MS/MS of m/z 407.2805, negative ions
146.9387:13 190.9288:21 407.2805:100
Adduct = [M-H]-
Candidate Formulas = C24H40O5 (+0.5 ppm), C19H41ClN4O3 (+2.6 ppm), C18H41N4O4P (+3.0 ppm); 15 CHNOPSFCl formulas within 5 ppm
Formula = C24H40O5
Precursor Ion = C24H39O5-
Rdbe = 5
Instrument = Orbitrap ID-X
Collision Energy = NCE 20%
